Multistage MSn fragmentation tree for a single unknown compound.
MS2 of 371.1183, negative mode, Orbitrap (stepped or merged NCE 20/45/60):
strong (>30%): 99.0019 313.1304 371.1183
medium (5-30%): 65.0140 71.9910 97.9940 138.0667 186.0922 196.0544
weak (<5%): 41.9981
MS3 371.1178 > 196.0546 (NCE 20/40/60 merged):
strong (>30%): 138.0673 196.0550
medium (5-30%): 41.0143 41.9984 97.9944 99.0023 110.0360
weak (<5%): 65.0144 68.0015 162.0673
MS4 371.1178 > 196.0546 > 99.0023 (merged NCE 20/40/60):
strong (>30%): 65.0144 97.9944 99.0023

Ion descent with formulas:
C18H19N4O3S- -(C10H9NO2)-> C8H10N3OS- -(C5H7NO)-> C3H3N2S-
- Name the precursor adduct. [M-H]-
- What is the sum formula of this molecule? C18H20N4O3S
- SMILES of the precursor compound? CC(=O)NCc1ccc(C(=O)N2CCCC2C(=O)Nc2nccs2)cc1
